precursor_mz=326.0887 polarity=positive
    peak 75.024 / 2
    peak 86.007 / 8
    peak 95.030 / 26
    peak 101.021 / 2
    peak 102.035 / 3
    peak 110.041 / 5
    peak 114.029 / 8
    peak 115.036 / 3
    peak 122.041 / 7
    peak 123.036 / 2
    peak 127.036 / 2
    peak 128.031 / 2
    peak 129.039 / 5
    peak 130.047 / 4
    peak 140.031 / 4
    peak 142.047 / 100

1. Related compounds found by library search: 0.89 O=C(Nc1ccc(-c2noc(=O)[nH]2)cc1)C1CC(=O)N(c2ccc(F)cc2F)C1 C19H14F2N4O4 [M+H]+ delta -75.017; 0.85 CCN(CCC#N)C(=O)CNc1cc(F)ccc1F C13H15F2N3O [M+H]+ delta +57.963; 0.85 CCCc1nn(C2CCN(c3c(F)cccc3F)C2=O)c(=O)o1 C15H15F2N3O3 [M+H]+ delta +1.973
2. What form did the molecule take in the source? [M+H]+
3. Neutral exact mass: 325.0809
4. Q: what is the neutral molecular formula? C13H13F2N5OS
5. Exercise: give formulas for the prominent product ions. 142.047 C7H6F2N+; 140.031 C7H4F2N+; 130.047 C6H6F2N+; 115.036 C6H5F2+; 114.029 C6H4F2+
6. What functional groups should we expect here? amide, thioether, benzene ring, aryl fluoride
7. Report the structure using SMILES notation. O=C(CSCc1nnnn1C1CC1)Nc1ccc(F)cc1F
8. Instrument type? Bruker timsTOF Pro 2
9. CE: 60 eV
10. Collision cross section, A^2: 173.0
